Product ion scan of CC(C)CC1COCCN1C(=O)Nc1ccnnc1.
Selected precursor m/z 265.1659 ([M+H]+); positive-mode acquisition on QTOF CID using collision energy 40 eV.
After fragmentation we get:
{"ions": [[122.035, 100, "C5H4N3O+"], [114.055, 26, "C5H8NO2+"], [88.040, 21, "C3H6NO2+"], [83.086, 16, "C6H11+"], [86.060, 9, "C4H8NO+"], [70.029, 8, "C3H4NO+"], [144.139, 8, "C8H18NO+"], [97.040, 4, "C4H5N2O+"]]}
CCS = 167.5
